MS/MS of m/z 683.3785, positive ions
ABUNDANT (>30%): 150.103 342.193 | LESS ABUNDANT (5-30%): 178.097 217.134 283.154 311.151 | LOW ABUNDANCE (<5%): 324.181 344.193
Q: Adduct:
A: [2M+H]+
Q: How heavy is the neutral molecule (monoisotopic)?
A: 341.1852
Q: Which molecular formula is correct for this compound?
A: C18H23N5O2
Q: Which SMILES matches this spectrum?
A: CNC(=O)Cc1ccc(NC2CCCN(c3cnn(C)c3)C2=O)cc1
Q: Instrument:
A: Bruker timsTOF Pro 2
Q: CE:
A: 40 eV
Q: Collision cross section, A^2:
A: 259.3
